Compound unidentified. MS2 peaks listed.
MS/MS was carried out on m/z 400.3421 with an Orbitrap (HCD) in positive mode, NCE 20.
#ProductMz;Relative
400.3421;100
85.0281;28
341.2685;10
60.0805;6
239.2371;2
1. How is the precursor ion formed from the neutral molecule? [M]+
2. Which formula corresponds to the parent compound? C23H46NO4+
3. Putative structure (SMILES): CCCCCCCCCCCCCCCC(=O)OC(CC(=O)O)C[N+](C)(C)C
4. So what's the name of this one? Palmitoylcarnitine
